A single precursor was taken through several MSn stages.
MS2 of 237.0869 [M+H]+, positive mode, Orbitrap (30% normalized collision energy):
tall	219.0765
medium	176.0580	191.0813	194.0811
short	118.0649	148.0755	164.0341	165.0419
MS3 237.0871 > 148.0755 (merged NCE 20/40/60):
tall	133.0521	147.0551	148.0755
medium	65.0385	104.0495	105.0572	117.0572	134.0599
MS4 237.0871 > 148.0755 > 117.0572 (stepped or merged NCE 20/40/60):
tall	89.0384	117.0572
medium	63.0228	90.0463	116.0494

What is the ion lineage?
C11H13N2O4+ -(C2H3NO3)-> C9H10NO+ -(CH3O)-> C8H7N+
{"formula": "C11H12N2O4", "name": "4-methoxy-3-(2-oxoimidazolidin-1-yl)benzoic acid", "smiles": "OC(=O)c1ccc(OC)c(N2CCNC2=O)c1"}
